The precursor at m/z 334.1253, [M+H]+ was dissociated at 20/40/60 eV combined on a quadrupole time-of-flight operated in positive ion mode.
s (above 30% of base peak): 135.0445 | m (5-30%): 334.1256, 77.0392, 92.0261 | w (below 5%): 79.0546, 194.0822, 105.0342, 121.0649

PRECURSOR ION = C18H18F2NO3+
FORMULA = C18H17F2NO3
RDBE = 10
GROUPS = amide; alcohol; methoxy; benzene ring; pyrrolidine; aryl fluoride
SMILES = COc1ccccc1C(=O)N1CC(O)CC1c1cc(F)ccc1F
